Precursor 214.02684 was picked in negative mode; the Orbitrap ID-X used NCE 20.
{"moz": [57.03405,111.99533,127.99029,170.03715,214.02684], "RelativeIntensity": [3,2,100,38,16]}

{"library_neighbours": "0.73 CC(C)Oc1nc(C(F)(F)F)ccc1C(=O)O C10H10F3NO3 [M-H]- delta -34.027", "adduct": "[M-H]-", "formula": "C9H10ClNO3", "fragments": "170.03715 C8H9ClNO-; 127.99029 C5H3ClNO-; 57.03405 C3H5O-", "rdbe": "5", "smiles": "CC(C)Oc1ncc(C(=O)O)cc1Cl", "name": "5-Chloro-6-isopropoxynicotinic acid"}
